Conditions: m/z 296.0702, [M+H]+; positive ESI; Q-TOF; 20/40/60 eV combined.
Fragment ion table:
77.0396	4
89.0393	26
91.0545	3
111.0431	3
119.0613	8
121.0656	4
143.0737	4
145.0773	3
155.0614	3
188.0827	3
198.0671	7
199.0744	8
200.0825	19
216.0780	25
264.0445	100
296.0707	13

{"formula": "C12H13N3O4S", "groups": "phenol, methoxy, aniline nitrogen, sulfonamide, benzene ring", "smiles": "COCc1cccc(S(=O)(=O)Nc2ccc(O)nn2)c1"}
